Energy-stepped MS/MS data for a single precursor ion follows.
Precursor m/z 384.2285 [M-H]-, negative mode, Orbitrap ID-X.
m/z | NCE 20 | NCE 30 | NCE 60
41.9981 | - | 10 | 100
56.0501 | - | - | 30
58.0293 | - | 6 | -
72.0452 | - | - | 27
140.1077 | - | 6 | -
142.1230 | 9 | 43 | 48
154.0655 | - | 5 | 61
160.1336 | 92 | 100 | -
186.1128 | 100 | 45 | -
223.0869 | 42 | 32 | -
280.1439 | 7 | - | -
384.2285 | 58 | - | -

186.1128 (C9H16NO3-) dominates at low energy and 41.9981 (CNO-) at high energy.
{"fragments": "223.0869 C14H11N2O-, 186.1128 C9H16NO3-, 160.1336 C8H18NO2-, 154.0655 C11H8N-, 72.0452 C3H6NO-, 56.0501 C3H6N-, 41.9981 CNO-", "formula": "C22H31N3O3", "smiles": "CC(NC(=O)NC(CO)CC(O)C(C)(C)C)c1ccc(-c2ccncc2)cc1"}
